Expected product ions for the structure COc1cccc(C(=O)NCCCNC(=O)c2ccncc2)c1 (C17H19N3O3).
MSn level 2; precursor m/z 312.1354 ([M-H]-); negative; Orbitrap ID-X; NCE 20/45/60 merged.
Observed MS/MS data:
strong (>30%): 41.998 [CNO-] 312.135 [C17H18N3O3-]
medium (5-30%): 121.041 [C6H5N2O-] 150.056 [C8H8NO2-]
